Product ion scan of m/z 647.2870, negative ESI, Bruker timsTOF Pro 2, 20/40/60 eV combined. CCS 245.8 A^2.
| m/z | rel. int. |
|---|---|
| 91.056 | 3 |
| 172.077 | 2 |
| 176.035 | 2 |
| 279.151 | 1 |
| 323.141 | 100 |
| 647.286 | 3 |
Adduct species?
[2M-H]-
Which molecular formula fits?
C19H20N2O3
The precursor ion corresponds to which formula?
C38H39N4O6-
Predicted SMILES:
O=C(NCc1cccc(C(=O)O)c1)NCC1CC1c1ccccc1
